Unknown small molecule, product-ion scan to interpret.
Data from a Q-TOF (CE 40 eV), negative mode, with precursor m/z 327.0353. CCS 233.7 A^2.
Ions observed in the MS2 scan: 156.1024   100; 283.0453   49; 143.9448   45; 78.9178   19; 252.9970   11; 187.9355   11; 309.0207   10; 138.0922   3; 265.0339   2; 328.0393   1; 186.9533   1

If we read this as [M-H]-, the neutral should be 327.0353 + 1.0073 = 328.0426 Da.
Elemental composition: C13H17BrN2O3, +1.0 ppm, RDBE 6.
Major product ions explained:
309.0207 C13H14BrN2O2-, loss of water (H2O)
283.0453 C12H16BrN2O-, loss of carbon dioxide (CO2)
252.9970 C10H10BrN2O-, loss of C3H6O2
156.1024 C8H14NO2-, loss of C5H2BrNO
143.9448 C4H3BrN-, loss of C9H13NO3
138.0922 C8H12NO-, loss of C5H4BrNO2
78.9178 Br-, loss of C13H16N2O3; bromide
Compound: 3-[1-(4-bromo-1H-pyrrole-2-carbonyl)piperidin-3-yl]propanoic acid. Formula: C13H17BrN2O3. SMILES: O=C(O)CCC1CCCN(C(=O)c2cc(Br)c[nH]2)C1.
Stereochemistry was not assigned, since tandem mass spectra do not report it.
